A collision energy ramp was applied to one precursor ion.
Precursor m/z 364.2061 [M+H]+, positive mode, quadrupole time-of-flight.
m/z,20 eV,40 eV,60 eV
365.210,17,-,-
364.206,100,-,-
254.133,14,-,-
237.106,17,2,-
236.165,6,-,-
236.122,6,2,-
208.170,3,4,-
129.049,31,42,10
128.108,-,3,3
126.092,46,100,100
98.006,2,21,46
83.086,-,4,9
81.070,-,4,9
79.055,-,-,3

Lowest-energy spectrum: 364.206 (C19H30N3O2S+) on top. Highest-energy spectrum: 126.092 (C7H12NO+) on top.
{"formula": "C19H29N3O2S", "smiles": "CN(Cc1cscn1)C(=O)C1CCC(NC(=O)CC2CCCC2)CC1", "name": "4-(2-cyclopentylacetamido)-N-methyl-N-[(1,3-thiazol-4-yl)methyl]cyclohexane-1-carboxamide"}
